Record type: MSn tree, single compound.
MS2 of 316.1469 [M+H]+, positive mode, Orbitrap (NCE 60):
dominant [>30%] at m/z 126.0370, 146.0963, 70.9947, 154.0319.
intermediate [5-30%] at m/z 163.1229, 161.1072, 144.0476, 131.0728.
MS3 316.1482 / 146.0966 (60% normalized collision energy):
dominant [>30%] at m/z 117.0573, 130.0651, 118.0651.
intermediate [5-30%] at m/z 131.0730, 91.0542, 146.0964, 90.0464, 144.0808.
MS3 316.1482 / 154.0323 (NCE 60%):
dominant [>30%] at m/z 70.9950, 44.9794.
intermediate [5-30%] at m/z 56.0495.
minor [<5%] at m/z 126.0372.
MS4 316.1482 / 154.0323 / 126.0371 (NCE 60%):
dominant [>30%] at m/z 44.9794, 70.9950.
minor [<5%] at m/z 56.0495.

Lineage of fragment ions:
C17H22N3OS+, minus C7H10N2OS gives C10H12N+
C17H22N3OS+, minus C10H14N2 gives C7H8NOS+, minus CO gives C6H8NS+
Formula	C17H21N3OS
Smiles	CCc1nc(CC(=O)N2CCC(c3ccccn3)CC2)cs1
